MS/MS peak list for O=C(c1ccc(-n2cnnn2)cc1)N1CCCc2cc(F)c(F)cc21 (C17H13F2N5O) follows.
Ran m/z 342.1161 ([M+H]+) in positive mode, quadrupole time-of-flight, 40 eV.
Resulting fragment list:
MZ | Rel. Int.
----- | -----
90.0345 | 125
104.0263 | 160
117.0453 | 589
145.0411 | 1000
146.0591 | 186
153.0386 | 57
168.0260 | 282
168.0624 | 91
178.0468 | 69
216.0625 | 57
271.0817 | 73
342.1169 | 110
